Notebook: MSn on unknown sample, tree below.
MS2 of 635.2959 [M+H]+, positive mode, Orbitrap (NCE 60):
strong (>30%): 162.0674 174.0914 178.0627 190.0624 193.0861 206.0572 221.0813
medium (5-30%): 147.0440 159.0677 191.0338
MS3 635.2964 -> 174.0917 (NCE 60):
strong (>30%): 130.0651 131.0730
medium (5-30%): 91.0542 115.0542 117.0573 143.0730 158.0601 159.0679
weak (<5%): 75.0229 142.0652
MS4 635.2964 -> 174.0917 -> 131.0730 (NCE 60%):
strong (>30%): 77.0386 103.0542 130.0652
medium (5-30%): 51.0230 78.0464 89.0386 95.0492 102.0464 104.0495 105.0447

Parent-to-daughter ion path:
C35H43N2O9+ -(C24H31NO8)-> C11H12NO+ -(C2H3O)-> C9H9N+
formula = C35H42N2O9
name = rescinnamine
smiles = COC(=O)C1C2CC3c4[nH]c5cc(OC)ccc5c4CCN3CC2CC(OC(=O)C=Cc2cc(OC)c(OC)c(OC)c2)C1OC
